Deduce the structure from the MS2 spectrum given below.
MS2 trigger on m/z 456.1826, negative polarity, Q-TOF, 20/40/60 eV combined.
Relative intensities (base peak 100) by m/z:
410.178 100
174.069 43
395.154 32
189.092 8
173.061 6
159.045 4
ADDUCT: [M+HCOO]-
NEUTRAL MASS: 411.1846
NEUTRAL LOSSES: CH2O2 (formic acid from the adduct) to 410.178
FORMULA: C24H26FNO4
RDBE: 12
SMILES: COc1ccc2c(c1)C1(CCO2)CC1C(=O)NC1(c2cccc(F)c2)CCOCC1
